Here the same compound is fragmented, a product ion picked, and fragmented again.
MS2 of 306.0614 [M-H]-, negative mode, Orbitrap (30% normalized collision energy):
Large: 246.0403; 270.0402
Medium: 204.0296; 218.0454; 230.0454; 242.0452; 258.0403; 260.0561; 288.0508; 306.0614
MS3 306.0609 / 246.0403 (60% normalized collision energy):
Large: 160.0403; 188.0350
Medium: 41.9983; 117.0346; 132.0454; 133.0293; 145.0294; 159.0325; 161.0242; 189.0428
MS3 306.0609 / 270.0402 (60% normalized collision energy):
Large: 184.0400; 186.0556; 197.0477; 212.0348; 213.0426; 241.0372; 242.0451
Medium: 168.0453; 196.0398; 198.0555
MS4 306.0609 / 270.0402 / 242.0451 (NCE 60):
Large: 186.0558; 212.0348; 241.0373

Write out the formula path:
C14H12NO7-, minus C2H4O2 gives C12H8NO5-
C14H12NO7-, minus H4O2 gives C14H8NO5-, minus CO gives C13H8NO4-
1. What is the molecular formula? C14H13NO7
2. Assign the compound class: Organoheterocyclic compounds > Quinolines and derivatives > Benzoquinolines
3. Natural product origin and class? Alkaloids / Tyrosine alkaloids
4. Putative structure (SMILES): C1Oc2cc3c(c(O)c2O1)C(=O)NC1C3=CC(O)C(O)C1O
5. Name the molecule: Narciclasine
